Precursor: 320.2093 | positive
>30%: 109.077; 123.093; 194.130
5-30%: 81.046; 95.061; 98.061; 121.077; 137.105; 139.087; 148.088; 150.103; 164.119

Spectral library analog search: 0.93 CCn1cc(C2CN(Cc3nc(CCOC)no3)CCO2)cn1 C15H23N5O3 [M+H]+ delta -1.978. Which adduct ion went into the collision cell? [M+H]+. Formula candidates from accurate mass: C15H30ClN3O2 (-2.0 ppm), C16H25N5O2 (+3.8 ppm), C13H26F5N3 (-8.4 ppm); 12 CHNOPSFCl formulas within 10 ppm. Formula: C16H25N5O2. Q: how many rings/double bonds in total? 7. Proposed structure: CCn1cc(C2CN(Cc3nc(C(C)(C)C)no3)CCO2)cn1. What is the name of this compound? 4-[(3-tert-butyl-1,2,4-oxadiazol-5-yl)methyl]-2-(1-ethyl-1H-pyrazol-4-yl)morpholine. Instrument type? Bruker timsTOF Pro 2. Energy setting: 40 eV.
